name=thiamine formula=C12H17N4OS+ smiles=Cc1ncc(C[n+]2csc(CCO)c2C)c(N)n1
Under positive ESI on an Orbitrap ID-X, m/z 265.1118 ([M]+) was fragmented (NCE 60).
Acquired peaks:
42.0337 55
54.0337 11
79.0213 2
80.0492 11
81.0445 100
113.0292 17 C5H7NS+
122.0710 84 C6H8N3+
126.0370 11 C6H8NS+
144.0476 36 C6H10NOS+
